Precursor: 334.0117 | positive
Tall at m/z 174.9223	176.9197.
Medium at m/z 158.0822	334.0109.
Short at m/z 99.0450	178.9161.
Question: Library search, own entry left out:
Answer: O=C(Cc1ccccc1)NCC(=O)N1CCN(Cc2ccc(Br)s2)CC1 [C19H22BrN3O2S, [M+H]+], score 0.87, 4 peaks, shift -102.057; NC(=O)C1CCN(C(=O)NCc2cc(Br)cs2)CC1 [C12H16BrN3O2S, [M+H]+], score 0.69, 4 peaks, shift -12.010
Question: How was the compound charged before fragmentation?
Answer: [M+H]+
Question: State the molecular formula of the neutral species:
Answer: C12H16BrNO3S
Question: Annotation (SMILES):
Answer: COC(=O)CC1CN(Cc2sccc2Br)CCO1
Question: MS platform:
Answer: Bruker timsTOF Pro 2
Question: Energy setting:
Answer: 20 eV
Question: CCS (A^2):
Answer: 160.8
